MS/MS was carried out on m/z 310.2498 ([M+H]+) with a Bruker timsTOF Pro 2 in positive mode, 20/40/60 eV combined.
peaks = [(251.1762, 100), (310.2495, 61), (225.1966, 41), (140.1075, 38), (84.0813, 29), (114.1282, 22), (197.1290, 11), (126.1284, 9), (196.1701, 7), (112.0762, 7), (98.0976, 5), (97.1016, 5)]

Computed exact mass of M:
309.2416
Formula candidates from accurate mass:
C10H31N9S (+0.7 ppm), C14H32FN3O3 (-0.8 ppm), C17H31N3O2 (+2.9 ppm), C12H32ClN7 (+5.7 ppm), C10H28FN9O (+7.9 ppm); 6 CHNOPSFCl formulas within 10 ppm
What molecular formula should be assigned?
C17H31N3O2
Formula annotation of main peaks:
251.1762 C14H23N2O2+; 225.1966 C13H25N2O+; 140.1075 C8H14NO+
Are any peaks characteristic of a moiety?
84.0813 = tetrahydropyridinium (piperidine type)
Putative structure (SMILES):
CC1CCCN(C(=O)C2CCCN(C(=O)NC(C)C)C2)CC1
